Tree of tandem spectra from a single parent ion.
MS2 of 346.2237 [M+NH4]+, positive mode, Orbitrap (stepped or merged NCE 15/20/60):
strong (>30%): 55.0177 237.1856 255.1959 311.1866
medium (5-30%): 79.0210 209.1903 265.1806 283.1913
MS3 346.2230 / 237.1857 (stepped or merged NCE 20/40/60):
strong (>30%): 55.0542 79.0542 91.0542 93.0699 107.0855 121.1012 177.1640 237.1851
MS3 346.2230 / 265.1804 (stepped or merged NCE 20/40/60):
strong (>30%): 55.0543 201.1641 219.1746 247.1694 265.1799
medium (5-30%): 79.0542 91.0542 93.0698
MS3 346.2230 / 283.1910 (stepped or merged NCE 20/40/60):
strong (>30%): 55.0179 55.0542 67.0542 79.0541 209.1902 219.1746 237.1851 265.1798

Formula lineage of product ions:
C17H32NO6+, minus C2H7NO4 gives C15H25O2+
C17H32NO6+, minus CH7NO3 gives C16H25O3+
C17H32NO6+, minus CH5NO2 gives C16H27O4+
formula	C17H28O6
name	Spiculisporic acid
smiles	C(CCCCCCCCCC)(C(=O)O)C1(C(=O)O)CCC(=O)O1
